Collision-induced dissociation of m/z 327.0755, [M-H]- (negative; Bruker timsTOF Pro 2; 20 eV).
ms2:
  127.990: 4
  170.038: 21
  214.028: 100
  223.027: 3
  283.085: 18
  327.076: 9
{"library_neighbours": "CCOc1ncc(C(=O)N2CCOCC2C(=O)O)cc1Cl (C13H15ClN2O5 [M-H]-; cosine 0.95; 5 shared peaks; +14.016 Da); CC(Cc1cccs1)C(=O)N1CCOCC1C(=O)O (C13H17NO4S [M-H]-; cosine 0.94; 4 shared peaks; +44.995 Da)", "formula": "C14H17ClN2O5", "precursor_ion": "C14H16ClN2O5-", "fragments": "283.085 C13H16ClN2O3-; 223.027 C10H8ClN2O2-; 170.038 C8H9ClNO-; 127.990 C5H3ClNO-", "smiles": "CC(C)Oc1ncc(C(=O)N2CCOCC2C(=O)O)cc1Cl", "name": "4-[5-chloro-6-(propan-2-yloxy)pyridine-3-carbonyl]morpholine-3-carboxylic acid"}
